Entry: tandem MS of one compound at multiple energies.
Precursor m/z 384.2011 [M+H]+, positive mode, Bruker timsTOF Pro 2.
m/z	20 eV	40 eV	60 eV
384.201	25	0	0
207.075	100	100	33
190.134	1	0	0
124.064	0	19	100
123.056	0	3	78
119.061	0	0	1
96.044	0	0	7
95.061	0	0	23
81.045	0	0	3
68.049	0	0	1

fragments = 207.075 C8H10F3N2O+; 123.056 C6H7N2O+; 95.061 C5H7N2+
formula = C18H24F3N5O
smiles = Cc1nn(C)c(OCC(F)(F)F)c1CN1CCC(CNc2ccccn2)C1
